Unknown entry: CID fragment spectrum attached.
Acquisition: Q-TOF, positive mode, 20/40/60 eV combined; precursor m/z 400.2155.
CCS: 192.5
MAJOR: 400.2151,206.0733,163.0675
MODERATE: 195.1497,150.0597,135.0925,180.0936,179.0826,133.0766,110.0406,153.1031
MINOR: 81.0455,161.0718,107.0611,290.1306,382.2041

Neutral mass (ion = [M+H]+): 400.2155 - 1.0073 = 399.2082 Da.
Against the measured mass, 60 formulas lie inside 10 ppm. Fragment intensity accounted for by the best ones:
C18H27F2N5O3 +0.1 ppm, 97%
C19H31FN3O3P -1.2 ppm, 97%
C21H26FN5O2 +2.9 ppm, 99%
C18H30FN5O2S -5.5 ppm, 97%
Since C21H26FN5O2 explains more fragment intensity than any rival, it was chosen (+2.9 ppm, RDBE 11).
Identify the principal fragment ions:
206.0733 C10H9FN3O+, loss of C11H18N2O
195.1497 C11H19N2O+, loss of C10H8FN3O
180.0936 C9H11FN3+, loss of C12H16N2O2
163.0675 C9H8FN2+, loss of C12H19N3O2
150.0597 C8H7FN2+, loss of C13H20N3O2
Give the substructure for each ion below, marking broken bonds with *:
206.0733 *C(=O)NCCc1nc2cc(F)ccc2[nH]1
195.1497 *C1CCCOC1c1ccnn1C(C)C
180.0936 *NCCc1nc2cc(F)ccc2[nH]1
163.0675 *CCc1nc2cc(F)ccc2[nH]1
The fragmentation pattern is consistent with CC(C)n1nccc1C1OCCCC1C(=O)NCCc1nc2cc(F)ccc2[nH]1, formula C21H26FN5O2.
